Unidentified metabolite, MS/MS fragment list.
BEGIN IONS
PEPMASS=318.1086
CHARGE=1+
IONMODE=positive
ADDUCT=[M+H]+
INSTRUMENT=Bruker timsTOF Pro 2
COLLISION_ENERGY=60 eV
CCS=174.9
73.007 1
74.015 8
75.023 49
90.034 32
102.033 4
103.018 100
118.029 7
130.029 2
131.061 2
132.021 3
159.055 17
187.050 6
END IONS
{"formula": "C15H15N3O5", "smiles": "Cc1noc(-c2ccc(C(=O)N3CCOC(C(=O)O)C3)cc2)n1"}
